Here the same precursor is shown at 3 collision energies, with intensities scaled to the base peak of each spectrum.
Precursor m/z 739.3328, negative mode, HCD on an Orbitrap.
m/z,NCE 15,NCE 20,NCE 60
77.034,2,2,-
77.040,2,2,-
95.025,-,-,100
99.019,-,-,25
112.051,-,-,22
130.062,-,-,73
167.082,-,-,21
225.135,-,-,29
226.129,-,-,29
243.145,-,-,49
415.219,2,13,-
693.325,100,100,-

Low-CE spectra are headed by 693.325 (C33H42FN10O6-); high-CE spectra are headed by 95.025 (C4H3N2O-).
How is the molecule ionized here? [M+HCOO]-
Empirical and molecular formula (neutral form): C33H43FN10O6
Structure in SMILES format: O=C(NCC(=O)NC(Cc1c[nH]c2ccccc12)C(N)=O)C(CCCN=C(N)N)NC(=O)C1CC(O)CN1C(=O)C(N)Cc1ccc(F)cc1
Common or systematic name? Nemifitide
